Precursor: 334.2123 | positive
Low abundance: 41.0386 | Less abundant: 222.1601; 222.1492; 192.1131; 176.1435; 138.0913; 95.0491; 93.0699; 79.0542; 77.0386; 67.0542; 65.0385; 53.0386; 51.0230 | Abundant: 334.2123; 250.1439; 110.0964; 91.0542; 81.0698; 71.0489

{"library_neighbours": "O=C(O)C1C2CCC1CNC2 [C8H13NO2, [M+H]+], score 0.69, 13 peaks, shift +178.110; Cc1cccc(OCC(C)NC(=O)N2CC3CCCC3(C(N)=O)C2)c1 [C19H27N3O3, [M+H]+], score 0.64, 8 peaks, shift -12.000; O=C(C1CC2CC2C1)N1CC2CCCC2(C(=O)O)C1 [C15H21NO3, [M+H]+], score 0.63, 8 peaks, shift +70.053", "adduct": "[M+H]+", "neutral_mass": "333.2052", "candidate_formulas": "C18H27N3O3 (-0.7 ppm), C15H28FN3O4 (-4.1 ppm), C18H30ClF2N (+4.6 ppm); 9 CHNOPSFCl formulas within 5 ppm", "formula": "C18H27N3O3", "fragments": "222.1601 C12H20N3O+, 138.0913 C8H12NO+, 110.0964 C7H12N+, 91.0542 C7H7+, 81.0698 C6H9+, 79.0542 C6H7+, 71.0489 C4H7O+, 65.0385 C5H5+", "smiles": "CC(C)c1noc(C23CCCC2CN(CC2(CC(=O)O)CC2)C3)n1", "instrument": "Orbitrap ID-X, MSn scans merged into one pseudo-MS2", "collision_energy": "NCE 20/40/45/60 merged"}
